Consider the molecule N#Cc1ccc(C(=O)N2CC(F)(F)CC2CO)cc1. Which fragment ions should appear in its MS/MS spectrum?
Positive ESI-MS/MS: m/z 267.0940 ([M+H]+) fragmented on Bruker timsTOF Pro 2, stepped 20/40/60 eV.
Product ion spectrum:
74.0163, 2
75.0245, 4
100.0569, 2 = C5H7FN+
102.0351, 69 = C4H5FNO+
120.0627, 25 = C5H8F2N+
130.0311, 100 = C5H5FNO2+
249.0837, 8 = C13H11F2N2O+
267.0945, 7 = C13H13F2N2O2+
